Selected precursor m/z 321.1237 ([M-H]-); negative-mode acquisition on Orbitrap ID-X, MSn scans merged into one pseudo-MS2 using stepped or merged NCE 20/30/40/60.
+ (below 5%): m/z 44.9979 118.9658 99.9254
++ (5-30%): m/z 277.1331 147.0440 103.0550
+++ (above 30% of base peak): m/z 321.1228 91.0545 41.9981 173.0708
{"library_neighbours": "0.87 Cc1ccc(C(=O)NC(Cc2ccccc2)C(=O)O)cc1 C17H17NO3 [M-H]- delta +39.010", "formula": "C19H18N2O3", "fragments": "277.1331 C18H17N2O-; 173.0708 C10H9N2O-; 147.0440 C9H7O2-; 91.0545 C7H7-; 41.9981 CNO-", "neutral_losses": "CO2 (carbon dioxide) to 277.1331", "class": "Carboxylic acids and derivatives", "smiles": "Cn1ccc2cc(C(=O)NC(Cc3ccccc3)C(=O)O)ccc21", "name": "EiM08-36796"}
